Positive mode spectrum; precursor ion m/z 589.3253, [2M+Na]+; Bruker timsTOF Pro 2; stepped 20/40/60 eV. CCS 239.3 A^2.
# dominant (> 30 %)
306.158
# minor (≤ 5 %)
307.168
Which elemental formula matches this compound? C17H21N3O. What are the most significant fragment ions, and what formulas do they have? 306.158 C17H21N3NaO+.
